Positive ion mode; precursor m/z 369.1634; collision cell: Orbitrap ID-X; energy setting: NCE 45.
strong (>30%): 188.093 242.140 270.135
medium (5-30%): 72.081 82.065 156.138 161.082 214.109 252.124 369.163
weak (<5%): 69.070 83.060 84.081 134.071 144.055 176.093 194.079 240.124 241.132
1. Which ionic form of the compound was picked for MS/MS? [M+H]+
2. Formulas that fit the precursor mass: C21H21F5 (-0.6 ppm), C10H24ClF3N6O3 (+2.9 ppm), C16H19F3N6O (-3.0 ppm), C12H25ClN6O5 (-3.7 ppm), C18H23ClF2N4 (-4.9 ppm); 42 CHNOPSFCl formulas within 5 ppm
3. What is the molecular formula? C16H19F3N6O
4. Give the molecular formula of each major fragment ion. 270.135 C14H16N5O+, 252.124 C14H14N5+, 242.140 C13H16N5+, 214.109 C11H12N5+, 188.093 C9H10N5+, 161.082 C8H9N4+, 82.065 C5H8N+, 72.081 C4H10N+
5. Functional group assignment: amide; piperidine; pyrazole; trifluoromethyl
6. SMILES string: Cn1nccc1-c1ccc(N2CCC(C(=O)NCC(F)(F)F)CC2)nn1
